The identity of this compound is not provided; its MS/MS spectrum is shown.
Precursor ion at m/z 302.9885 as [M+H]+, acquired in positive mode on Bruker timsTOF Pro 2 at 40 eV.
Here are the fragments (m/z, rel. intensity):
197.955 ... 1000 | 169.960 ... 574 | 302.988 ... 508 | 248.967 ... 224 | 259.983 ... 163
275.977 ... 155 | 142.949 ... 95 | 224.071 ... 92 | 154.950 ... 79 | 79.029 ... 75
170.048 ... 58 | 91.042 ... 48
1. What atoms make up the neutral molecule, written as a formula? C12H7BrN4O
2. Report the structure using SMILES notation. O=c1[nH]c(-c2ccncn2)nc2ccc(Br)cc12
